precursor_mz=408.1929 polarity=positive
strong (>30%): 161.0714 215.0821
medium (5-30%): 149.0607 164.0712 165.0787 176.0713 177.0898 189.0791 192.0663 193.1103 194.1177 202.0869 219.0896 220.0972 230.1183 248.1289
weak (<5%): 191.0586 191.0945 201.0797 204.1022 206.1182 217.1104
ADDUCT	[M+H]+
FORMULA	C23H25N3O4
FRAGMENTS	215.0821 C12H11N2O2+, 161.0714 C9H9N2O+, 149.0607 C9H9O2+
SMILES	CCOc1cc2c(cc1NC(=O)CCn1cnc3c(C)cccc3c1=O)OC(C)C2
NAME	N-(5-ethoxy-2-methyl-2,3-dihydro-1-benzofuran-6-yl)-3-(8-methyl-4-oxo-3,4-dihydroquinazolin-3-yl)propanamide
INSTRUMENT	Bruker timsTOF Pro 2
COLLISION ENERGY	40 eV
CCS	205.5
